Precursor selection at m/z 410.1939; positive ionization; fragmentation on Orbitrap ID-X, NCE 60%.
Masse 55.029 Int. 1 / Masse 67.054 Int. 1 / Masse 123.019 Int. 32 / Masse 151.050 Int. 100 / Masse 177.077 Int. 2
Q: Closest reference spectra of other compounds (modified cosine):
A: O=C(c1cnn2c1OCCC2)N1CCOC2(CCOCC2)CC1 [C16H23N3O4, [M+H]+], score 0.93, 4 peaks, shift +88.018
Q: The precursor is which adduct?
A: [M+H]+
Q: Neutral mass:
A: 409.1862
Q: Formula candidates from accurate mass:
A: C20H23N7O3 (+0.9 ppm), C18H25F2N7S (+1.5 ppm), C20H31N3O2S2 (+2.1 ppm), C19H33ClFNO3S (+3.1 ppm), C11H30Cl2FN9O2 (-4.2 ppm); 47 CHNOPSFCl formulas within 5 ppm
Q: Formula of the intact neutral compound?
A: C20H23N7O3
Q: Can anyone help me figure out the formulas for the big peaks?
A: 151.050 C7H7N2O2+; 123.019 C5H3N2O2+
Q: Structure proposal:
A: Cn1cc(-c2cnc(OC3CCN(C(=O)c4cnn5c4OCCC5)CC3)nc2)cn1
